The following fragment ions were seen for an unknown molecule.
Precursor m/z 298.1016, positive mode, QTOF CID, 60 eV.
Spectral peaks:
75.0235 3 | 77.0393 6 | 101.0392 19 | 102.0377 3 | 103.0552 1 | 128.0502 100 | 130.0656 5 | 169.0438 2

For [M+H]+ the neutral molecule weighs 298.1016 - 1.0073 = 297.0943.
37 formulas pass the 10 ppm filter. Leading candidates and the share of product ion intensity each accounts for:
C13H16FN3O2S -1.4 ppm, 100%
C16H15N3OS +2.5 ppm, 100%
C14H20NO2PS -3.1 ppm, 100%
C15H20ClNOS -3.7 ppm, 100%
C13H19N3OS2 -8.9 ppm, 100%
Fragment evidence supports C16H15N3OS and C13H19N3OS2 equally; accepted formula C16H15N3OS at +2.5 ppm with RDBE 11.
Breaking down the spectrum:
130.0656 C9H8N+, loss of C7H8N2OS
128.0502 C9H6N+, loss of C7H10N2OS
77.0393 C6H5+, loss of C10H11N3OS; phenyl
Record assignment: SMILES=CCc1nc(NC(=O)c2ccc3ccccc3n2)sc1C; formula=C16H15N3OS
